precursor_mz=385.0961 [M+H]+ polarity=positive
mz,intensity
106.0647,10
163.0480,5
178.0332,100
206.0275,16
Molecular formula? C18H16N4O4S
Annotated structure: C1CCc2c1sc(NC(=O)COC(=O)c1ccn3ccnc3c1)c2C(N)=O
Instrument: Bruker timsTOF Pro 2
Collision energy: 40 eV
CCS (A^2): 193.1
